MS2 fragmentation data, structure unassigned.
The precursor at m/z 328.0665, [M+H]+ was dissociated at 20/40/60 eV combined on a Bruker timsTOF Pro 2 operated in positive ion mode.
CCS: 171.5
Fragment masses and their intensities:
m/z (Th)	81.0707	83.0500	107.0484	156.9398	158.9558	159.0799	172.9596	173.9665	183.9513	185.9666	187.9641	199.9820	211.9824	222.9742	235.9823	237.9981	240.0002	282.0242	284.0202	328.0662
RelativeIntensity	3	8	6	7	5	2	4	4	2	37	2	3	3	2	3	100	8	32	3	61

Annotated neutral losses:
C2H6O (ethanol) to 282.0242
Elemental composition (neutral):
C13H18BrN3O2
Detected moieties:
ester; aniline nitrogen; piperidine; pyrimidine; aryl bromide
Any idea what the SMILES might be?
c1(N2CCC(CC(=O)OCC)CC2)ncc(Br)cn1
